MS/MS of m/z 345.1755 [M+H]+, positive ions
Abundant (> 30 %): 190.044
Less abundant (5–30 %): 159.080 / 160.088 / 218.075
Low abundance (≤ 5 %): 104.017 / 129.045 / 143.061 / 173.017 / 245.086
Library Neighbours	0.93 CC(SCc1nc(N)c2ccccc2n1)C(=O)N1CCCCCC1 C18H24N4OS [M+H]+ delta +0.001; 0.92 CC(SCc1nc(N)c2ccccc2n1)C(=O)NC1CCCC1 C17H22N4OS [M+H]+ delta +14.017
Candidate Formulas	C13H19F3N8 (-0.7 ppm), C18H24N4OS (+3.3 ppm), C15H28N4OS2 (-6.5 ppm); 49 CHNOPSFCl formulas within 10 ppm
Formula	C18H24N4OS
Fragments	218.075 C11H12N3S+; 190.044 C9H8N3S+; 160.088 C9H10N3+; 143.061 C9H7N2+; 129.045 C8H5N2+
Smiles	CC(SCc1nc(N)c2ccccc2n1)C(=O)NC1CCCCC1
Name	2-{[(4-aminoquinazolin-2-yl)methyl]sulfanyl}-N-cyclohexylpropanamide
Instrument	Bruker timsTOF Pro 2
Collision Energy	40 eV
Ccs	185.2
